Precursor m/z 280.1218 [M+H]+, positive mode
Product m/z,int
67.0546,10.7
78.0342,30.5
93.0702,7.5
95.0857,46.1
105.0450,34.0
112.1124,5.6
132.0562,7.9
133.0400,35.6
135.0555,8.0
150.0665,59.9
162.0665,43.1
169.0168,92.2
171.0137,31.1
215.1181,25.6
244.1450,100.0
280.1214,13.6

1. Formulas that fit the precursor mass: C11H19ClFN3O2 (-1.6 ppm), C14H18ClN3O (+2.4 ppm), C9H18ClF4N3 (+7.1 ppm), C7H12F3N9 (-8.1 ppm), C10H22N3O2PS (-9.0 ppm); 24 CHNOPSFCl formulas within 10 ppm
2. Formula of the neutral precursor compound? C14H18ClN3O
3. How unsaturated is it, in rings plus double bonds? 7
4. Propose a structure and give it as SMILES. Cc1c(Cl)cncc1NC(=O)N1CC2CCCCC21
5. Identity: rac-(1R,6R)-N-(5-chloro-4-methylpyridin-3-yl)-7-azabicyclo[4.2.0]octane-7-carboxamide
6. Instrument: Bruker timsTOF Pro 2
7. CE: 20/40/60 eV combined
8. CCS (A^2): 168.1
